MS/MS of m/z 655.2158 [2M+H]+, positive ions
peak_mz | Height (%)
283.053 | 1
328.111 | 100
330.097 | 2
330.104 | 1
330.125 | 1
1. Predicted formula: C17H17N3O2S
2. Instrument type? Bruker timsTOF Pro 2
3. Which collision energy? 20 eV
4. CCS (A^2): 244.8
